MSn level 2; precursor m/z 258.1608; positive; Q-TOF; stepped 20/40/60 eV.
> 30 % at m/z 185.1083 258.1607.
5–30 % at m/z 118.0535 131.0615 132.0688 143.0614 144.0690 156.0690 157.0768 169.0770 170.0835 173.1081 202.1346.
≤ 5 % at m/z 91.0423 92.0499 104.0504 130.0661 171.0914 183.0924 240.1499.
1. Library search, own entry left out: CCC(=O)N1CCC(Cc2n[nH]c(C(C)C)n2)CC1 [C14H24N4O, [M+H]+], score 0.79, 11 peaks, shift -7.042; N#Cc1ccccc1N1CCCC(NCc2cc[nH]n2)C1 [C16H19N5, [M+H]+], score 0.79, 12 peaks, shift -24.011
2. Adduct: [M+H]+
3. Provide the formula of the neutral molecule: C15H19N3O
4. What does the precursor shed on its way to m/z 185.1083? C3H7NO
5. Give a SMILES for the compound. C=CCn1c(CCNC(=O)CC)nc2ccccc21
